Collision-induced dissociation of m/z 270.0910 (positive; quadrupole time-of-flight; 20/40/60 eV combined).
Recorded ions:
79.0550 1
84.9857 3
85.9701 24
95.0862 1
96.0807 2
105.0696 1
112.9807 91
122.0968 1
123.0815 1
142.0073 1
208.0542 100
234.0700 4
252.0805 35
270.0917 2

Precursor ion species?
[M+H]+
State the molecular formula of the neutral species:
C11H15N3O3S
What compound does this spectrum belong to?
3-[1-(1,2,5-thiadiazole-3-carbonyl)piperidin-3-yl]propanoic acid
Translate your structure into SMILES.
O=C(O)CCC1CCCN(C(=O)c2cnsn2)C1
